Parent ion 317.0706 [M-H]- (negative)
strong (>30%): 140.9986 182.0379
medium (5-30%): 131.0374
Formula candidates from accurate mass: C11H12F2N4O5 (+0.9 ppm), C16H15ClN2O3 (+2.4 ppm), C9H9F3N8O2 (-6.9 ppm), C13H15FO8 (+8.7 ppm); 76 CHNOPSFCl formulas within 10 ppm
Neutral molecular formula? C16H15ClN2O3
Proposed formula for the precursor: C16H14ClN2O3-
Assign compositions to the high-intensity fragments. 182.0379 C9H9ClNO-
Any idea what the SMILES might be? Cc1cc(=O)c(C(=O)N2CC(C)Oc3c(Cl)cccc32)c[nH]1
What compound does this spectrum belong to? 5-(8-chloro-2-methyl-3,4-dihydro-2H-1,4-benzoxazine-4-carbonyl)-2-methyl-1,4-dihydropyridin-4-one
Instrument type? Bruker timsTOF Pro 2
Collision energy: 40 eV
CCS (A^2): 182.6
